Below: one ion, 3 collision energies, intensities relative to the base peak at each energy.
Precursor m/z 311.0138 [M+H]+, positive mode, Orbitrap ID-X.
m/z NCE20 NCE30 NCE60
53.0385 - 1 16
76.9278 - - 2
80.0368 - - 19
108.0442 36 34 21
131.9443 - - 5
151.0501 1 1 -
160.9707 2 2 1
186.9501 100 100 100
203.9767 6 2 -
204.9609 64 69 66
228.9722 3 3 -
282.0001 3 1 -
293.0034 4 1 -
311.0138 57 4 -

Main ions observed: 186.9501 C5H4BrN2O+, 108.0442 C6H6NO+, 80.0368 C4H4N2+, 53.0385 C4H5+. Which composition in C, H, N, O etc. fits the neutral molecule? C11H11BrN4O2. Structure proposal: Cc1ccc(C=NNC(=O)c2c(Br)cnn2C)o1.
